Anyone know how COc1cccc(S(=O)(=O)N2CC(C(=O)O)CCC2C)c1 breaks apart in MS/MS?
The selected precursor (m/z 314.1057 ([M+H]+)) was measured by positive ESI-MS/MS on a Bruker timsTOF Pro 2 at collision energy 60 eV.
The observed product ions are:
mz,intensity,formula
63.023,28,C5H3+
68.050,23,C4H6N+
70.065,26,C4H8N+
77.039,999,C6H5+
79.055,96,C6H7+
82.065,173,C5H8N+
92.026,770,C6H4O+
96.081,25,C6H10N+
107.050,404,C7H7O+
110.060,134,C6H8NO+
128.071,150,C6H10NO2+
Collision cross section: 163.8
